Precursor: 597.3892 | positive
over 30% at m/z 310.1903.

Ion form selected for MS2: [2M+Na]+
Based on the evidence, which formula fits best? C17H25N3O
What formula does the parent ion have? C34H50N6NaO2+
Instrument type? Bruker timsTOF Pro 2
Collision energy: 20/40/60 eV combined
Collision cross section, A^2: 240.2
